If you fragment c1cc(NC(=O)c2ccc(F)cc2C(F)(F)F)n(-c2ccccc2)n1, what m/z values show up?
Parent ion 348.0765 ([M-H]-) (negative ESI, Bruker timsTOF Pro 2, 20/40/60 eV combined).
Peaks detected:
strong (>30%): 163.0178 [C7H3F4-] 348.0741 [C17H10F4N3O-]
medium (5-30%): 123.0051 [C7HF2-] 143.0114 [C7H2F3-] 328.0714 [C17H9F3N3O-]
weak (<5%): 308.0642 [C17H8F2N3O-]
Collision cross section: 171.3
